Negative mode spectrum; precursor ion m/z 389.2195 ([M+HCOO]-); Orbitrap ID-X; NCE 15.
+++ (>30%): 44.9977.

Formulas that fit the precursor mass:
C19H28N4O2 (+0.2 ppm), C11H30ClFN8O (-0.6 ppm), C12H28N10S (-1.8 ppm); 14 CHNOPSFCl formulas within 5 ppm
Anyone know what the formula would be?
C19H28N4O2
SMILES:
CC(C)C(=O)NC1CCCN(C(=O)c2cccnc2N2CCCC2)C1
